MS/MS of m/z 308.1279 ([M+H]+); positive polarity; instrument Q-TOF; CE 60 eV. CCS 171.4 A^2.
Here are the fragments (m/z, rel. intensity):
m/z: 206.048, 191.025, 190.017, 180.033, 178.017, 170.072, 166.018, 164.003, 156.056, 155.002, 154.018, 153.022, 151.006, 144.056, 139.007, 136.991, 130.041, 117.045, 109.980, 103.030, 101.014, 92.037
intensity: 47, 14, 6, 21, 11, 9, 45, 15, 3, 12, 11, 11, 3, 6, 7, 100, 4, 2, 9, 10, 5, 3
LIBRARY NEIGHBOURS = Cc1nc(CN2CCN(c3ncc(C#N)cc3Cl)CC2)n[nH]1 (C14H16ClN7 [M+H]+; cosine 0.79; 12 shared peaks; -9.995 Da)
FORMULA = C14H18ClN5O
FRAGMENTS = 206.048 C10H9ClN3+; 166.018 C7H5ClN3+; 136.991 C6H2ClN2+
RDBE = 8
GROUPS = amide, tertiary amine, nitrile, pyridine, aryl chloride
SMILES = CNC(=O)CN1CCCN(c2ncc(C#N)cc2Cl)CC1
